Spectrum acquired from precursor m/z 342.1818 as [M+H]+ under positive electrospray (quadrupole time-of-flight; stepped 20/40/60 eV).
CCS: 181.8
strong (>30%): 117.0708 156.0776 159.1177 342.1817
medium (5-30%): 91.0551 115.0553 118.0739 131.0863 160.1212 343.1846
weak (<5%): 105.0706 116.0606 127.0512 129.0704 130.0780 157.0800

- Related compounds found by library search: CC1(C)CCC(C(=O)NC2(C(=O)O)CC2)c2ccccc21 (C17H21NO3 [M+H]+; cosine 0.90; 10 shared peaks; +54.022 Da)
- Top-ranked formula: C19H23N3O3
- Any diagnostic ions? 91.0551 = benzyl/tropylium
- Rings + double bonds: 10
- What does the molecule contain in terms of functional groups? amide, imide, urea, benzene ring, pyrrolidine
- Top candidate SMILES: CC1(C)CCC(C(=O)N2CCC3(C2)NC(=O)NC3=O)c2ccccc21
- Which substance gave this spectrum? 7-(4,4-dimethyl-1,2,3,4-tetrahydronaphthalene-1-carbonyl)-1,3,7-triazaspiro[4.4]nonane-2,4-dione
